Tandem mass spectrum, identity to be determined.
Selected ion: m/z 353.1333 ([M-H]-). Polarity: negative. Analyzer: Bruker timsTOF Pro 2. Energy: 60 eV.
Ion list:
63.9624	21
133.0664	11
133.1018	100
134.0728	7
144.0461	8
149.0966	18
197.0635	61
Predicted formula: C20H22N2O2S. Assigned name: 4-tert-butyl-N-[(isoquinolin-1-yl)methyl]benzene-1-sulfonamide. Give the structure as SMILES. CC(C)(C)c1ccc(S(=O)(=O)NCc2nccc3ccccc23)cc1.
